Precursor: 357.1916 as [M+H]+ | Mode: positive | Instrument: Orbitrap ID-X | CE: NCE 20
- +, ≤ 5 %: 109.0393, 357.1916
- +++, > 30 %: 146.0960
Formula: C19H24N4O3
Fragments: 146.0960 C10H12N+
Rdbe: 10
Smiles: c1cccc2c1N(C(C)C(=O)N1CC(O)CC1c1nnc(CC)o1)CC2
